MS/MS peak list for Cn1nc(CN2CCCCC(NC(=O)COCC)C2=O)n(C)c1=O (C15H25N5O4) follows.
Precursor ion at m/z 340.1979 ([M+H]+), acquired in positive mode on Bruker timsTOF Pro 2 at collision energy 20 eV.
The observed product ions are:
	126.0667: 100
	209.1402: 13
	266.1621: 19
	276.1459: 6
	294.1564: 3
	322.1883: 3
	340.1984: 58
